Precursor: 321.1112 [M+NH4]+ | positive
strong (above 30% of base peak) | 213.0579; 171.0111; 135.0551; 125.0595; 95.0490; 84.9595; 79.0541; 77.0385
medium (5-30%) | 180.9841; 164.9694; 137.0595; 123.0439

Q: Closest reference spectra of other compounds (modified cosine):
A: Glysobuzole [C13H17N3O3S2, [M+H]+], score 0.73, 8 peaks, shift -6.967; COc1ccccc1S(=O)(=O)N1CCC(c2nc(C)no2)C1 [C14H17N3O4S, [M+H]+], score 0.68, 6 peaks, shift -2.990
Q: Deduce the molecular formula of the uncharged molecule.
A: C12H17NO6S
Q: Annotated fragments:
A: 213.0579 C10H13O3S+, 171.0111 C7H7O3S+, 79.0541 C6H7+, 77.0385 C6H5+
Q: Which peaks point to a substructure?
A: 77.0385 = phenyl
Q: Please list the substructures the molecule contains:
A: carboxylic acid; sulfonamide; benzene ring
Q: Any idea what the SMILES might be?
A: Cc1cc(S(=O)(=O)NOCC(=O)O)ccc1OC(C)C
Q: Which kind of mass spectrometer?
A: Orbitrap ID-X, MSn scans merged into one pseudo-MS2
Q: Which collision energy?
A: merged NCE 15/20/40/60
